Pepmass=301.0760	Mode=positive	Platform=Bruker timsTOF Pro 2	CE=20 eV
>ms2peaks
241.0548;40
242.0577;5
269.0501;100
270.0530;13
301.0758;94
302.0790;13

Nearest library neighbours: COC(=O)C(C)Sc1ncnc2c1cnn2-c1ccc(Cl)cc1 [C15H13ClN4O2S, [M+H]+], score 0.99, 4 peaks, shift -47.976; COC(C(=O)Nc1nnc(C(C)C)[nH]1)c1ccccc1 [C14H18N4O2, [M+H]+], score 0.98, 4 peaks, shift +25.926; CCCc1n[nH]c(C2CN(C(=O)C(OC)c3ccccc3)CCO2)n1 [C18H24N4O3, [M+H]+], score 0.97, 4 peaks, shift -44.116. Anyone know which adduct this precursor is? [M+H]+. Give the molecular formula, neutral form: C14H12N4O2S. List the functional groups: ester, methoxy, thioether, benzene ring, pyrazole, pyrimidine. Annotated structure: COC(=O)CSc1ncnc2c1cnn2-c1ccccc1.
